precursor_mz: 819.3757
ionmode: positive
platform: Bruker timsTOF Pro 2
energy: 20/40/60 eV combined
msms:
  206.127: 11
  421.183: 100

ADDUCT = [2M+Na]+
NEUTRAL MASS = 398.1930
FORMULA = C19H25F3N4O2
FRAGMENTS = 206.127 C9H17N3NaO+
SMILES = O=C(NCc1ccccc1CC(F)(F)F)N1CCC(N2CCCNC2=O)CC1
